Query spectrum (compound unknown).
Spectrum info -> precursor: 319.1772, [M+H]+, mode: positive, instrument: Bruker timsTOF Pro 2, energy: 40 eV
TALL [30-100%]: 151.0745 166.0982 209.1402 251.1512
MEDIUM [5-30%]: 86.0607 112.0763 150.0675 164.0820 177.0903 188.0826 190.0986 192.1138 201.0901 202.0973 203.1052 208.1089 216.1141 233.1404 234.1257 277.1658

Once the [M+H]+ adduct is accounted for, M = 319.1772 - 1.0073 = 318.1699 Da.
We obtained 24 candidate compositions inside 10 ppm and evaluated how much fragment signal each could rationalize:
C9H22N10OS +0.1 ppm, 96%
C16H22N4O3 +2.3 ppm, 100%
C10H23N8O2P +5.5 ppm, 99%
C9H19FN10O2 +7.2 ppm, 100%
Coverage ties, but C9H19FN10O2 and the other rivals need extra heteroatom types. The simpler C16H22N4O3 is right (+2.3 ppm; RDBE 8).
Proposed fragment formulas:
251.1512 C12H19N4O2+, loss of C4H4O
234.1257 C12H16N3O2+, loss of C4H7NO
216.1141 C12H14N3O+, loss of C4H9NO2
209.1402 C10H17N4O+, loss of C6H6O2
208.1089 C10H14N3O2+, loss of C6H9NO
192.1138 C10H14N3O+, loss of C6H9NO2
190.0986 C10H12N3O+, loss of C6H11NO2
166.0982 C8H12N3O+, loss of C8H11NO2
112.0763 C6H10NO+, loss of C10H13N3O2
Substructure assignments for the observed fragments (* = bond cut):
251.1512 *Nc1ccc(OC)nc1N1CCN(C(C)=O)CC1
234.1257 *c1ccc(OC)nc1N1CCN(C(C)=O)CC1
209.1402 *Nc1ccc(OC)nc1N1CCN(*)CC1
208.1089 *N(*)c1nc(OC)ccc1NC(=O)C1CC1
Pretty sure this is n1c(OC)ccc(NC(=O)C2CC2)c1N1CCN(C(C)=O)CC1 - formula checks out as C16H22N4O3.
